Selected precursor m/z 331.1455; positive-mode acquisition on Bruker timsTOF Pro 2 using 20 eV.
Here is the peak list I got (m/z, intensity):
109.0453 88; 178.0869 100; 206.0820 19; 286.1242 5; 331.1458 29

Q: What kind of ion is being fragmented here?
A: [M+H]+
Q: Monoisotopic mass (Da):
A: 330.1380
Q: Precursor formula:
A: C18H20FN2O3+
Q: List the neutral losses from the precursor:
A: CH3NO (formamide (or NH3 + CO)) to 286.1242
Q: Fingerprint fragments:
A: 109.0453 = fluorobenzyl
Q: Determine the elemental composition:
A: C18H19FN2O3
Q: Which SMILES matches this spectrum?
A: CC(C(=O)NCc1ccc(F)cc1)N1C(=O)C2CC=CCC2C1=O
